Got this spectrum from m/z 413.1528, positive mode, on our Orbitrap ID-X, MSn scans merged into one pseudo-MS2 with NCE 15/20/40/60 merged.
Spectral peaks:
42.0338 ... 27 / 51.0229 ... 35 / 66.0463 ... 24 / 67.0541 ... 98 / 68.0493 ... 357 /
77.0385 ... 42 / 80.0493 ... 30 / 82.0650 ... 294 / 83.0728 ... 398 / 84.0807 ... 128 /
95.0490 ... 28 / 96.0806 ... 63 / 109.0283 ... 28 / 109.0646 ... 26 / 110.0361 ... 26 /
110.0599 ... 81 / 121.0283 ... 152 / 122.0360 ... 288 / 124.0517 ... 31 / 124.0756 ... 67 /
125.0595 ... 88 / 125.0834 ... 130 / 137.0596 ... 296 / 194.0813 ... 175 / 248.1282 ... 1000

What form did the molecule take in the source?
[M+H]+
Anyone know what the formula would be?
C22H24N2O4S
Report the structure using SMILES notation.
COc1ccccc1OCC(=O)N1CCC(Oc2nc3c(C)cccc3s2)CC1
